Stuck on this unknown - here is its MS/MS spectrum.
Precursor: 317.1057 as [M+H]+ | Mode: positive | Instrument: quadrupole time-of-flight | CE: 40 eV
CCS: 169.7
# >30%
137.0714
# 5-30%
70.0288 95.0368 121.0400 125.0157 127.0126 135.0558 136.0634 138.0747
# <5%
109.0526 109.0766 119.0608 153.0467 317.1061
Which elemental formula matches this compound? C17H17ClN2O2. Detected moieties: amide; benzene ring; pyridine; aryl chloride. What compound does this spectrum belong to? 3-(4-chlorophenyl)-2-methyl-1-{2H,3H,4H-pyrido[4,3-b][1,4]oxazin-4-yl}propan-1-one. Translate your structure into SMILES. CC(Cc1ccc(Cl)cc1)C(=O)N1CCOc2ccncc21.
